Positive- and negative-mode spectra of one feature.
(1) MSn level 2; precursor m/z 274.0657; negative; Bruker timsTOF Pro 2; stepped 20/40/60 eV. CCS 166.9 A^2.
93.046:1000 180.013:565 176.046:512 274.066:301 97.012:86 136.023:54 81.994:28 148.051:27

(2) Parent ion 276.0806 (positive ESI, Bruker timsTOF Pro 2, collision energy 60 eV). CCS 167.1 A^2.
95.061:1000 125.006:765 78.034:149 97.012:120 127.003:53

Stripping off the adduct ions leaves 275.0730 from 274.0657 as [M-H]-; 275.0733 from 276.0806 as [M+H]+.
Question: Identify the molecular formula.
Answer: C13H13N3O2S
Question: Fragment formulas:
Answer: from the [M-H]- precursor, 180.013 C8H6NO2S-, 176.046 C8H6N3O2-, 136.023 C7H6NS-, 97.012 C5H5S-, 93.046 C5H5N2-
Question: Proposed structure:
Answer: Cc1ccc(C(=O)NCC(=O)Nc2ccncc2)s1
